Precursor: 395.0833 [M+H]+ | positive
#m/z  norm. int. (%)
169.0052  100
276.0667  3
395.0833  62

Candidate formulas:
C11H25Cl2N4O3PS (-0.5 ppm), C12H18ClF3N2O7 (+1.4 ppm), C18H19ClN2O4S (+1.6 ppm), C22H13F3N2S (+2.2 ppm), C16H10N8O5 (-3.5 ppm); 106 CHNOPSFCl formulas within 5 ppm
Molecular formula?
C18H19ClN2O4S
Precursor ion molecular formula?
C18H20ClN2O4S+
Assigned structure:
COc1ccc(Cl)cc1C(=O)Nc1ccc(N2CCCCS2(=O)=O)cc1
MS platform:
Orbitrap ID-X
Which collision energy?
NCE 20%
